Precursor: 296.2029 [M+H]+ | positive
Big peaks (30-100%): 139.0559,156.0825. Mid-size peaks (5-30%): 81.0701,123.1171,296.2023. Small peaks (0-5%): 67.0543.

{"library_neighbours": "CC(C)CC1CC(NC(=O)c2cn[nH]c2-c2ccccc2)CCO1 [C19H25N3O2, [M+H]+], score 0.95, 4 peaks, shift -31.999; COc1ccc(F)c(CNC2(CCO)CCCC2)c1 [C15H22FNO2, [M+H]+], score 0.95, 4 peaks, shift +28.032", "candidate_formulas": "C17H26FNO2 (+2.9 ppm), C12H27ClFN5 (+5.8 ppm), C20H25NO (+6.8 ppm), C14H30FNO2S (-8.5 ppm); 11 CHNOPSFCl formulas within 10 ppm", "formula": "C17H26FNO2", "fragments": "156.0825 C8H11FNO+, 139.0559 C8H8FO+, 123.1171 C9H15+, 81.0701 C6H9+", "rdbe": "5", "smiles": "COc1cccc(CNC(C)(CO)C2CCCCC2)c1F", "instrument": "Bruker timsTOF Pro 2", "collision_energy": "20 eV", "ccs": "171.8"}
